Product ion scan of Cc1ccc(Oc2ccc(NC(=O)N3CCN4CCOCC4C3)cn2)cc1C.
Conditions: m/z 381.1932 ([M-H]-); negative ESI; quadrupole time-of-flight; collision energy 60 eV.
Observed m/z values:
above 30% of base peak: 135.021 [C6H3N2O2-]	134.013 [C6H2N2O2-]. 5-30%: 169.080	108.034 [C5H4N2O-]	239.071	232.110 [C12H14N3O2-]	239.085	232.088	223.048	239.081.
